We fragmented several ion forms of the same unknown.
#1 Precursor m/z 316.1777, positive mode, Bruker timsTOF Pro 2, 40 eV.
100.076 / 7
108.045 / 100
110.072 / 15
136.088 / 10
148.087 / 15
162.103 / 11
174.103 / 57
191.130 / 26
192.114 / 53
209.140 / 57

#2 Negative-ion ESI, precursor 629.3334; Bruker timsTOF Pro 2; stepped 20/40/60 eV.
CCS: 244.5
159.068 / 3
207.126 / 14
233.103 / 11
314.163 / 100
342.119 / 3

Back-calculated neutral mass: 315.1704 from 316.1777 as [M+H]+, 315.1703 from 629.3334 as [2M-H]-.
formula: C16H21N5O2
fragments: from the [2M-H]- precursor, 314.163 C16H20N5O2-, 233.103 C11H13N4O2-, 207.126 C10H15N4O-, 159.068 C8H7N4-
smiles: Cc1c[nH]cc1C(=O)NCC1CCC(c2nc(C3CC3)n[nH]2)O1
name: N-{[(2R,5S)-5-(3-cyclopropyl-1H-1,2,4-triazol-5-yl)oxolan-2-yl]methyl}-4-methyl-1H-pyrrole-3-carboxamide
